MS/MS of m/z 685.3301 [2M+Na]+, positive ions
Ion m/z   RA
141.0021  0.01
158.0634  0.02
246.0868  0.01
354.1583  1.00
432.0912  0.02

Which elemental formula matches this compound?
C18H22FN3O2
Main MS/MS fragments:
354.1583 C18H22FN3NaO2+
Instrument:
Bruker timsTOF Pro 2
Collision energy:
60 eV
CCS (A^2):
249.6
